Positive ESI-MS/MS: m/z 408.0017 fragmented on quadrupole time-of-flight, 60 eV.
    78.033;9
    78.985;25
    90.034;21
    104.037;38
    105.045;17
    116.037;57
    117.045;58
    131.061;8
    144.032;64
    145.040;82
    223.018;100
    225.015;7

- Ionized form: [M+H]+
- Enter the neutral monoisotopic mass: 406.9939
- Deduce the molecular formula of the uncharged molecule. C16H14BrN3O3S
- Fragment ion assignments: 223.018 C9H7N2O3S+; 145.040 C8H5N2O+; 144.032 C8H4N2O+; 117.045 C7H5N2+; 116.037 C7H4N2+
- Proposed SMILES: Cc1cc(NC(=O)c2nc(S(C)(=O)=O)n3ccccc23)ccc1Br
